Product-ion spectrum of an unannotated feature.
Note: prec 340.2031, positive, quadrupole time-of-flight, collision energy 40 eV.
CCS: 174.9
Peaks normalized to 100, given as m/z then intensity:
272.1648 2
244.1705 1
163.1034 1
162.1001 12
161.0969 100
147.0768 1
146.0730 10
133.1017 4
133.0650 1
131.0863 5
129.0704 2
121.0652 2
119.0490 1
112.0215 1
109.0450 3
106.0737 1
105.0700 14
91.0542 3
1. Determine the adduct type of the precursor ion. [M+H]+
2. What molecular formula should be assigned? C20H25N3O2
3. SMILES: COc1cc(C2(C(=O)N3CCCC(n4ccnc4)C3)CC2)ccc1C
